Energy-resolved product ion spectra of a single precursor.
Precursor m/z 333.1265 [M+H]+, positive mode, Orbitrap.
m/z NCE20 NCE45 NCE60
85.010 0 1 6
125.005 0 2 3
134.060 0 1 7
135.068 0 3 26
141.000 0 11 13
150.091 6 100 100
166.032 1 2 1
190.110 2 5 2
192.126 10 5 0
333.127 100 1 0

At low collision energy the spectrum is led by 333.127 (C17H21N2O3S+); at high energy, 150.091 (C9H12NO+) takes over.
Question: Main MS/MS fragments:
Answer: 192.126 C11H16N2O+, 150.091 C9H12NO+, 141.000 C6H5O2S+, 135.068 C8H9NO+
Question: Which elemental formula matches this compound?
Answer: C17H20N2O3S
Question: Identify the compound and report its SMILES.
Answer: COc1ccccc1N1CCN(Cc2ccsc2C(=O)O)CC1
